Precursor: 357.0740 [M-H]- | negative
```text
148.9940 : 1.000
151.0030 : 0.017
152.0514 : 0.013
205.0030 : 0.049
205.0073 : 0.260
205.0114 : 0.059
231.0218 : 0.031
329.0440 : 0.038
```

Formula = C18H18N2O2S2
Fragments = 329.0440 C16H13N2O2S2-; 205.0073 C9H5N2O2S-; 148.9940 C7H3NOS-
Smiles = O=C1CCSc2ccc(C(=O)N3CCCC3c3cccs3)cc2N1
Instrument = Bruker timsTOF Pro 2
Collision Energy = 60 eV
Ccs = 189.6
